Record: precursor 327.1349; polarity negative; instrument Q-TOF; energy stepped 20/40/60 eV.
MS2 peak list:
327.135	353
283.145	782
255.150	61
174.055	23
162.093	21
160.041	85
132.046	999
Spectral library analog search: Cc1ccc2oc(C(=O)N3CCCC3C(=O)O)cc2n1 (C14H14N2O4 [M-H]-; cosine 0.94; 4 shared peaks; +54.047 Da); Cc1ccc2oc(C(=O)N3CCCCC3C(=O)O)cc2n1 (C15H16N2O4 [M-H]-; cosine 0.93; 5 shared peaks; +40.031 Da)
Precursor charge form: [M-H]-
Q: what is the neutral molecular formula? C18H20N2O4
Which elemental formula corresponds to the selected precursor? C18H19N2O4-
Annotate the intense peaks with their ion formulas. 283.145 C17H19N2O2-, 255.150 C16H19N2O-, 160.041 C9H6NO2-, 132.046 C8H6NO-
Which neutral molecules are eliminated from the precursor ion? CO2 (carbon dioxide) to 283.145
Unsaturation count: 10
Resolved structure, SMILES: Cc1ccc2oc(C(=O)N3C(C(=O)O)CC4CCCCC43)cc2n1
Compound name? 1-{5-methylfuro[3,2-b]pyridine-2-carbonyl}-octahydro-1H-indole-2-carboxylic acid
